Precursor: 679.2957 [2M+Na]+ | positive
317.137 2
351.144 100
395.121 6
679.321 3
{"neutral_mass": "328.1535", "formula": "C17H20N4O3", "groups": "amide, carbamate, benzene ring, piperazine, pyrazole", "smiles": "N1(C(=O)c2cc(-c3ccccc3)[nH]n2)CCN(C(=O)OCC)CC1", "instrument": "Bruker timsTOF Pro 2", "collision_energy": "20 eV", "ccs": "251.7"}
